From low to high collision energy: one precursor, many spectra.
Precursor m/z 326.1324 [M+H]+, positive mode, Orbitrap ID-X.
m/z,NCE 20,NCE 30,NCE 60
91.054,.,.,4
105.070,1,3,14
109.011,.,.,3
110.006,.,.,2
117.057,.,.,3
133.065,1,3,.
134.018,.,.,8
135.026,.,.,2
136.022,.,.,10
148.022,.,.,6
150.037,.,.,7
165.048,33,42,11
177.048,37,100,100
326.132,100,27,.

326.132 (C18H20N3OS+) dominates at low energy and 177.048 (C9H9N2S+) at high energy.
fragments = 177.048 C9H9N2S+; 165.048 C8H9N2S+; 105.070 C8H9+
formula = C18H19N3OS
smiles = Cn1nc(-c2cccs2)cc1CNC(=O)CCc1ccccc1
